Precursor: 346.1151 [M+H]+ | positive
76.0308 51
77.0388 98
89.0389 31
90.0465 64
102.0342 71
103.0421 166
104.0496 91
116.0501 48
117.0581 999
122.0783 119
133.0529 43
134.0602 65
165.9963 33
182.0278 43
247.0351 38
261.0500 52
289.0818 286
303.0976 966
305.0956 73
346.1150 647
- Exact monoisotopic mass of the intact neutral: 345.1071
- Formula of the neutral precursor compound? C13H17F2N5O2S
- Fragment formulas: 305.0956 C13H15N5O2S+, 122.0783 C5H10F2N+, 77.0388 C6H5+
- Number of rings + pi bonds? 7
- Predicted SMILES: CCCN(CC(F)F)S(=O)(=O)c1cccc(-c2nnnn2C)c1
- Instrument: Bruker timsTOF Pro 2
- Which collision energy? 20/40/60 eV combined
- CCS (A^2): 175.6
